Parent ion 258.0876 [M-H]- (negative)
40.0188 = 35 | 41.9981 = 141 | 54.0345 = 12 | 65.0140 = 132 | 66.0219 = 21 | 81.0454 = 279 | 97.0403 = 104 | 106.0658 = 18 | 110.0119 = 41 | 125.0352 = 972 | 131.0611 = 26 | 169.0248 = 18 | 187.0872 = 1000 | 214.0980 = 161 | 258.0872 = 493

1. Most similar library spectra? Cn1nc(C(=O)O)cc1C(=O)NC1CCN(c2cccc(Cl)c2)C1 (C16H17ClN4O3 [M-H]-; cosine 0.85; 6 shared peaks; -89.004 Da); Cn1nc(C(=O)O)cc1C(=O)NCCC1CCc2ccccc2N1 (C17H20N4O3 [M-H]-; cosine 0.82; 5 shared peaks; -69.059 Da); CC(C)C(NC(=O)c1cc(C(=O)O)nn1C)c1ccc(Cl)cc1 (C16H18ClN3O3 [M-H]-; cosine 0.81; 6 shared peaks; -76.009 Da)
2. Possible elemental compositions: C9H17F3NO2P (-0.1 ppm), C13H13N3O3 (-3.1 ppm), C6H18FN5OS2 (+4.6 ppm); 9 CHNOPSFCl formulas within 5 ppm
3. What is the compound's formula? C13H13N3O3
4. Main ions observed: 214.0980 C12H12N3O-; 125.0352 C5H5N2O2-; 81.0454 C4H5N2-
5. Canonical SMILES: Cc1ccc(NC(=O)c2cc(C(=O)O)nn2C)cc1
6. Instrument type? Orbitrap ID-X
7. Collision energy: stepped or merged NCE 20/30/60
